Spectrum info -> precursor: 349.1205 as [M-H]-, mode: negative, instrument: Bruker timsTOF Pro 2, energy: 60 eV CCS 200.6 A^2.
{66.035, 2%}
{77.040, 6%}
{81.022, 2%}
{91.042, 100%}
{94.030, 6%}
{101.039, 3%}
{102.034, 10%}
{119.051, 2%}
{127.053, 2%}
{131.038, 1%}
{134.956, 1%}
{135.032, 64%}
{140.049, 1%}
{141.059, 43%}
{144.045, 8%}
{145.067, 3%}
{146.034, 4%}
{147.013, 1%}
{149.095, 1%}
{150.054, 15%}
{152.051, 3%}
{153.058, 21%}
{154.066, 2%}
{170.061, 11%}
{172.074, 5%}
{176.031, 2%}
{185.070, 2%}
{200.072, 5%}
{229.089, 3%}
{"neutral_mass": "350.1267", "formula": "C20H18N2O4", "fragments": "170.061 C11H8NO-, 153.058 C11H7N-, 150.054 C8H8NO2-, 141.059 C10H7N-, 135.032 C7H5NO2-", "smiles": "COC(=O)c1ccc(NC(=O)CCc2ncc(-c3ccccc3)o2)cc1"}
